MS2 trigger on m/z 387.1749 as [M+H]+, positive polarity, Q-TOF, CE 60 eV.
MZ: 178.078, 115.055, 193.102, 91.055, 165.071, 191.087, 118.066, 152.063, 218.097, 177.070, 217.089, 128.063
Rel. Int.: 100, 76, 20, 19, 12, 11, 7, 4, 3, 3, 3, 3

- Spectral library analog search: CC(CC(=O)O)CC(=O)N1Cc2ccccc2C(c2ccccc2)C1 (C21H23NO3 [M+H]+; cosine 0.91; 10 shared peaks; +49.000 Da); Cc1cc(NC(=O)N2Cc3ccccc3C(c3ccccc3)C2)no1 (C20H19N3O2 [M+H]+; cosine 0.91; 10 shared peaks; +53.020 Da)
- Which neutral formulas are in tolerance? C17H25F2N4O2P (-1.8 ppm), C21H26N2O3S (+3.1 ppm), C12H26N4O10 (+7.1 ppm); 99 CHNOPSFCl formulas within 10 ppm
- Molecular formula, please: C21H26N2O3S
- Class-specific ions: 91.055 = benzyl/tropylium
- Detected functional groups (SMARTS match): sulfone; urea; benzene ring
- Structure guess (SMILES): CC(C)S(=O)(=O)CCNC(=O)N1Cc2ccccc2C(c2ccccc2)C1
